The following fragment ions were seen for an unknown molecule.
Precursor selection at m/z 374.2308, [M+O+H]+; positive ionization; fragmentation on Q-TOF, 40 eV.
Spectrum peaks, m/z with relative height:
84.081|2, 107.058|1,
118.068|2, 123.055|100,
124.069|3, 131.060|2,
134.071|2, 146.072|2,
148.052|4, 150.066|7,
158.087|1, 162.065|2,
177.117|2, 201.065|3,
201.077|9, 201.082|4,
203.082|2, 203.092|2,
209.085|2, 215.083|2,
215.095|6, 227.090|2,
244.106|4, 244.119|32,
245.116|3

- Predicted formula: C18H27N7O
- What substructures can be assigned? amide, tertiary amine, pyrrolidine, pyrazole
- Propose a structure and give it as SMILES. N(C)(C)C1CCN(Cc2cn(C)nc2C(=O)N2CCc3[nH]ncc3C2)C1
